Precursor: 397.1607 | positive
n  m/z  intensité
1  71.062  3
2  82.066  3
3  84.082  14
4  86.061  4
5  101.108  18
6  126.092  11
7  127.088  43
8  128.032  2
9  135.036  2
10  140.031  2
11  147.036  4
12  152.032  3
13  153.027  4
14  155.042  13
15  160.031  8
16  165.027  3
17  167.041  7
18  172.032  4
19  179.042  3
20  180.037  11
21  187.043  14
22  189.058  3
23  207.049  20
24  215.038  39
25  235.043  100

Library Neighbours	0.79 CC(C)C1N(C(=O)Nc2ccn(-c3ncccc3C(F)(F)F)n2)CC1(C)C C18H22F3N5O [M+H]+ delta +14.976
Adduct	[M+H]+
Formula	C17H19F3N6O2
Smiles	n1cccc(C(F)(F)F)c1-n1ccc(NC(=O)N2CCN(C(C)=O)CC2C)n1
Instrument	Bruker timsTOF Pro 2
Collision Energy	60 eV
Ccs	190.9
